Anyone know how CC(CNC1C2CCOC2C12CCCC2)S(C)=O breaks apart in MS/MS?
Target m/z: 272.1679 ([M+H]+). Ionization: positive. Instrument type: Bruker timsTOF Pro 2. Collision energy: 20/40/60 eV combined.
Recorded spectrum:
- big peaks: 83.0500	151.1124	208.1706	272.1695
- mid-size peaks: 77.0393	79.0556	81.0709	91.0554	93.0710	95.0862	96.0819	97.0887	105.0709	107.0866	109.0654	122.0641	122.0974	133.1026
- small peaks: 69.0585	70.0661
